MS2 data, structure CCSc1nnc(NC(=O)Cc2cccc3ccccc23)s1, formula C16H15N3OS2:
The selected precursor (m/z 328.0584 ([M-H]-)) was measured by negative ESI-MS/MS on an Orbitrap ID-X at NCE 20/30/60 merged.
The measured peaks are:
LARGE (30-100%): 141.0702 / 209.0709 / 328.0568
MEDIUM (5-30%): 160.0000 / 167.0494
SMALL (0-5%): 41.0140 / 57.9751 / 130.9609
